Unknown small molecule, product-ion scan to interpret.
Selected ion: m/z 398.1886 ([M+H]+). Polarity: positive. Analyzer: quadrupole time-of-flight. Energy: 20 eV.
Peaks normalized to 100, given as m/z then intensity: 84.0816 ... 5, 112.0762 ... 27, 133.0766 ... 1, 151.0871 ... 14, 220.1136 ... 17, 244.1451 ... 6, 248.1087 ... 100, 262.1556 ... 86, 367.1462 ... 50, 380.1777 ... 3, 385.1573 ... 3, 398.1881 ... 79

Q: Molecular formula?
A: C22H24FN3O3
Q: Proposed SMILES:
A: CNC(=O)c1cccc(NC(=O)C2CCCN(C(=O)Cc3ccc(F)cc3)C2)c1
